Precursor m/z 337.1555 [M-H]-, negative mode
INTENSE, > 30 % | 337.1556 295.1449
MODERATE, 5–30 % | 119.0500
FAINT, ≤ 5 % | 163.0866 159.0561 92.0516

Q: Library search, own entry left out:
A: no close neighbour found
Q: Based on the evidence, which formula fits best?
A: C20H22N2O3
Q: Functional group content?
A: amide, phenol, benzene ring, piperidine
Q: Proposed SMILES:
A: CC(=O)Nc1cccc(C(=O)N2CCC(c3ccc(O)cc3)CC2)c1
Q: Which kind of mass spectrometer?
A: Bruker timsTOF Pro 2
Q: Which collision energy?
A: stepped 20/40/60 eV
Q: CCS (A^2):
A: 191.2
